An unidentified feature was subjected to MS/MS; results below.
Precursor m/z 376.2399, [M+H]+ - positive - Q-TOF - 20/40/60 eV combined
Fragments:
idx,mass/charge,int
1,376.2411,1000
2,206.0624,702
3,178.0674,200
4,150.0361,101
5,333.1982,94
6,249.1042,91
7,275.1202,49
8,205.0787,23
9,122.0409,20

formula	C21H30FN3O2
smiles	CC(C)(C)CCN1CCN(C(=O)c2cc(N3CCCC3=O)ccc2F)CC1
